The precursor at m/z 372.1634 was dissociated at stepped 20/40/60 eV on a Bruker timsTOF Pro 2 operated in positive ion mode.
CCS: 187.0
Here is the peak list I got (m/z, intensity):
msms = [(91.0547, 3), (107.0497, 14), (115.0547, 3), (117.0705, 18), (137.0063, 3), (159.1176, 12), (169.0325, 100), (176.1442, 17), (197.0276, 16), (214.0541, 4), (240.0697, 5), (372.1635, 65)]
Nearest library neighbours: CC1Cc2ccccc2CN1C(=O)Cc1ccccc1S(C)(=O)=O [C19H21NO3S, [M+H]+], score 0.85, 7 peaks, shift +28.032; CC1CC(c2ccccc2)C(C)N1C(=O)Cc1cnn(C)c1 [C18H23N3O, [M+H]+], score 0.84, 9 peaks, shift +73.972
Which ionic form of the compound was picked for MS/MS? [M+H]+
Exact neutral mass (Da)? 371.1555
What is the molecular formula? C21H25NO3S
Fragment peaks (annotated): 240.0697 C11H14NO3S+, 214.0541 C9H12NO3S+, 197.0276 C9H9O3S+, 176.1442 C12H18N+, 169.0325 C8H9O2S+, 159.1176 C12H15+, 117.0705 C9H9+, 107.0497 C7H7O+
Which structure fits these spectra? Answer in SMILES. CC1CC(c2ccccc2)C(C)N1C(=O)Cc1ccccc1S(C)(=O)=O
